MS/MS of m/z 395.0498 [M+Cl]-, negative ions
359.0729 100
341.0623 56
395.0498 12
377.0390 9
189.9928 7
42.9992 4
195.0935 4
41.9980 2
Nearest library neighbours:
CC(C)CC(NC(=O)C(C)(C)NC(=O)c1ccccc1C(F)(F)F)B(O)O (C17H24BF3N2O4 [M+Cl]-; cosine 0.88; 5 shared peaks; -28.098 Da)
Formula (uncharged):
C14H19BCl2N2O4
Precursor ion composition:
C14H19BCl3N2O4-
Formula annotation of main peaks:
359.0729 C14H18BCl2N2O4-, 341.0623 C14H16BCl2N2O3-, 42.9992 BO2-
What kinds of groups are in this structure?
amide; benzene ring; aryl chloride
Any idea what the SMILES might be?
CC(C)CC(NC(=O)CNC(=O)c1cc(Cl)ccc1Cl)B(O)O
Structure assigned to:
Ixazomib
Instrument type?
Orbitrap ID-X
Which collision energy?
merged NCE 15/20/60
